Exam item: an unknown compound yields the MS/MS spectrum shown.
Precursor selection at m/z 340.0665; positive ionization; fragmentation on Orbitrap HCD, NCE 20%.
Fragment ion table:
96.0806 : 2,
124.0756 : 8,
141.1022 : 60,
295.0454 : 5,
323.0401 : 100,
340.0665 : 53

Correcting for [M+H]+, the parent compound comes out at 340.0665 - 1.0073 = 339.0592 Da.
The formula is C14H18BrN3O2 (+2.9 ppm, RDBE 7).
Key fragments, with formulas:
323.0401 C14H16BrN2O2+, loss of ammonia (H3N)
295.0454 C13H16BrN2O+, loss of formamide (or NH3 + CO) (CH3NO)
141.1022 C7H13N2O+, loss of C7H6BrNO
124.0756 C7H10NO+, loss of C7H9BrN2O
Substructures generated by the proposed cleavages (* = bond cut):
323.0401 *C(=O)C1CCN(CC(=O)Nc2ccc(Br)cc2)CC1
295.0454 *C1CCN(CC(=O)Nc2ccc(Br)cc2)CC1
141.1022 *CN1CCC(C(N)=O)CC1
What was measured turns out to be NC(=O)C1CCN(CC(=O)Nc2ccc(Br)cc2)CC1, i.e. C14H18BrN3O2.
